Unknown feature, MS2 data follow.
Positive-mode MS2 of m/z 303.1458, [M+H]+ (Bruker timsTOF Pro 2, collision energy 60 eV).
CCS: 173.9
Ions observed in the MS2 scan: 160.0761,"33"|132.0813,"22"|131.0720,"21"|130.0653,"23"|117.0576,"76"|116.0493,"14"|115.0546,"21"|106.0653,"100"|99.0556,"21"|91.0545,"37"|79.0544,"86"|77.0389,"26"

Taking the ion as [M+H]+, the neutral mass is 303.1458 - 1.0073 = 302.1385 Da.
Got 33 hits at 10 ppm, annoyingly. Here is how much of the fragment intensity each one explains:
C15H18N4O3 +2.1 ppm, 96%
C9H19N8O2P +5.5 ppm, 96%
C13H15FN8 -6.1 ppm, 85%
C15H18F4N2 -6.9 ppm, 85%
C10H16F2N8O -9.9 ppm, 96%
Tie-break: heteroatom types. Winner C15H18N4O3 (+2.1 ppm, RDBE 9); runner-up C9H19N8O2P needs more element kinds.
Identify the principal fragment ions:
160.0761 C10H10NO+, loss of C5H9N3O2
117.0576 C8H7N+, loss of C7H12N3O3
106.0653 C7H8N+, loss of C8H11N3O3
91.0545 C7H7+, loss of C8H12N4O3; benzyl/tropylium
79.0544 C6H7+, loss of C9H12N4O3
The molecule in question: 2-amino-N-methyl-N-{[(5-methyl-1,2-oxazol-3-yl)carbamoyl]methyl}-2-phenylacetamide (C15H18N4O3), SMILES c1ccccc1C(N)C(=O)N(C)CC(=O)Nc1cc(C)on1.
